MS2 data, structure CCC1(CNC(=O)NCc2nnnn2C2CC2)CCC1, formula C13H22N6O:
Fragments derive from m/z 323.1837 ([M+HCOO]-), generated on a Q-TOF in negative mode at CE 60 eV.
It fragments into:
(98.0468,1.00) C2H4N5-; (81.0451,0.63); (94.0645,0.18) C6H8N-; (140.1087,0.03) C8H14NO-
CCS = 176.6
